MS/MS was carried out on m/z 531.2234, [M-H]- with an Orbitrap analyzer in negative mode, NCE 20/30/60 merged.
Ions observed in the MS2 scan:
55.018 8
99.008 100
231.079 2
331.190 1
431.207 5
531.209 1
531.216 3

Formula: C28H36O10
Smiles: C=C1CCC2C(C)(COC(=O)CCC(=O)O)C(OC(=O)CCC(=O)O)CCC2(C)C1C=CC1=CCOC1=O
Name: Dehydroandrographolide succinate
